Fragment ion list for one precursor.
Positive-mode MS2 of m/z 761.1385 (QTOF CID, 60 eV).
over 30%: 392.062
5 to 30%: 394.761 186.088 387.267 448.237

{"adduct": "[2M+Na]+", "neutral_mass": "369.0736", "precursor_ion": "C32H40Cl2N6NaO2S4+", "formula": "C16H20ClN3OS2", "rdbe": "8", "groups": "amide; primary amine; piperidine; thiophene; thiazole; aryl chloride", "smiles": "Cc1nc(-c2ccc(Cl)s2)sc1C(=O)N1CCCC(C(C)N)C1"}
